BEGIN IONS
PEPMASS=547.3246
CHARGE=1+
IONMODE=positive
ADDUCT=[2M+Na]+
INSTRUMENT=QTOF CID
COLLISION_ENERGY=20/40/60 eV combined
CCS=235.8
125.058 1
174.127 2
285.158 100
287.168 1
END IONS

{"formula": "C15H22N2O2", "fragments": "285.158 C15H22N2NaO2+", "name": "N,2,2-trimethyl-N-{[(4-methylphenyl)carbamoyl]methyl}propanamide", "smiles": "C(C)(C)(C)C(=O)N(C)CC(=O)Nc1ccc(C)cc1"}
